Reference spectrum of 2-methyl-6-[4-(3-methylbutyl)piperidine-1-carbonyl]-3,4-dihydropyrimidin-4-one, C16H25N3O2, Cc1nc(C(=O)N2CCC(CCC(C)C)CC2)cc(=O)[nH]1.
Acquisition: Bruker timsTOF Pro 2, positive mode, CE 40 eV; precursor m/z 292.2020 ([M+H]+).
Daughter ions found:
m/e;Height;annotation
68.0133;95;C3H2NO+
70.0287;5;C3H4NO+
83.0853;6;C6H11+
109.0402;100;C5H5N2O+
111.0557;10;C5H7N2O+
113.0349;7;
125.0350;37;C5H5N2O2+
137.0352;63;C6H5N2O2+
139.0506;11;C6H7N2O2+
154.0614;14;C6H8N3O2+
154.1596;51;C10H20N+
156.1752;52;C10H22N+
166.0620;26;C7H8N3O2+
223.1804;11;
251.1767;9;
292.2019;52;C16H26N3O2+
CCS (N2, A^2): 181.0
